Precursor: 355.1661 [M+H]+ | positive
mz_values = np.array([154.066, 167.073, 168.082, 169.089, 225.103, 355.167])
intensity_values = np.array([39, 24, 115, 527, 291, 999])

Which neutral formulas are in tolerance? C12H24ClFN6O3 (+1.6 ppm), C20H22N2O4 (+2.4 ppm), C12H27ClN6O2S (-4.7 ppm); 63 CHNOPSFCl formulas within 10 ppm. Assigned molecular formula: C20H22N2O4. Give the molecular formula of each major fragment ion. 225.103 C14H13N2O+, 169.089 C12H11N+, 168.082 C12H10N+, 154.066 C11H8N+. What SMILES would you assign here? O=C(NCC1(C(=O)O)CCOCC1)c1cc(C2CC2)nc2ccccc12. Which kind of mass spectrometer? Bruker timsTOF Pro 2. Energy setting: 20/40/60 eV combined. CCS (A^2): 189.0.
